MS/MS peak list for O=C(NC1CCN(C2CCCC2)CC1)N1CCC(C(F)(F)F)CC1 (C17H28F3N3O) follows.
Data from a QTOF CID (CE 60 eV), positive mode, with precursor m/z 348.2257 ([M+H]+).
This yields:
**MINOR, below 5%** 67.0550 [C5H7+]
**MODERATE, 5-30%** 152.1437 [C10H18N+], 195.1498 [C11H19N2O+], 138.0533 [C5H7F3N+], 82.0655 [C5H8N+], 154.0842 [C6H11F3N+], 77.0205 [C3H3F2+], 69.0706 [C5H9+], 77.0391 [C6H5+], 137.0578 [C6H8F3+]
**MAJOR, above 30% of base peak** 84.0813 [C5H10N+], 97.0450 [C6H6F+], 127.0872 [C6H11N2O+], 180.0634 [C7H9F3NO+], 117.0514 [C6H7F2+], 118.0467 [C5H6F2N+]
CCS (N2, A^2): 182.2
